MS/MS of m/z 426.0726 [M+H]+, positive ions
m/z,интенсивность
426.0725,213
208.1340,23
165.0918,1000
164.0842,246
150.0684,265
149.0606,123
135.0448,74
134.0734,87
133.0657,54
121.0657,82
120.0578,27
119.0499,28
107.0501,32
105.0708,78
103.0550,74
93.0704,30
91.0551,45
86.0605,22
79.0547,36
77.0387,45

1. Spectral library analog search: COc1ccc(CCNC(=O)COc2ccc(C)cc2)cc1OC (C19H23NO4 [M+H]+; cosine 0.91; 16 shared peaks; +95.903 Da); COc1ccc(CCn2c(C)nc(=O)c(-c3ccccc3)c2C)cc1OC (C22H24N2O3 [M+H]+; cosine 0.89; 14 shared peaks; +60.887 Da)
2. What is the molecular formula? C19H21BrFNO4
3. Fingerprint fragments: 77.0387 = phenyl
4. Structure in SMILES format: COc1ccc(CCN(C)C(=O)COc2ccc(F)cc2Br)cc1OC
5. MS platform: Bruker timsTOF Pro 2
6. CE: 20/40/60 eV combined
7. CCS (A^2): 178.0
